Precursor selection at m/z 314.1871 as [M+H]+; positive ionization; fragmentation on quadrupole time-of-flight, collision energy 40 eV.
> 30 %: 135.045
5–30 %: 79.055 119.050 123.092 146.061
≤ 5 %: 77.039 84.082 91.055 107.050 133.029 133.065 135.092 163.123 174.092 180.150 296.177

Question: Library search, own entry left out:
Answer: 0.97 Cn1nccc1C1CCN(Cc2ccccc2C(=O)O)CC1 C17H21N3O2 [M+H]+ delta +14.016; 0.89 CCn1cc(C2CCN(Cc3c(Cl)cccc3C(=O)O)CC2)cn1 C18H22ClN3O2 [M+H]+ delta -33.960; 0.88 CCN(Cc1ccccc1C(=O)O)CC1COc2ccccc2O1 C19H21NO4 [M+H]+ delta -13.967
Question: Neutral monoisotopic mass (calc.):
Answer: 313.1790
Question: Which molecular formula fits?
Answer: C18H23N3O2
Question: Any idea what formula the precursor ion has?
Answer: C18H24N3O2+
Question: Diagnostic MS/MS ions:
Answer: 84.082 = tetrahydropyridinium (piperidine type); 77.039 = phenyl
Question: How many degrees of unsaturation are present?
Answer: 9
Question: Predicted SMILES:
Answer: CCn1cc(C2CCN(Cc3ccccc3C(=O)O)CC2)cn1
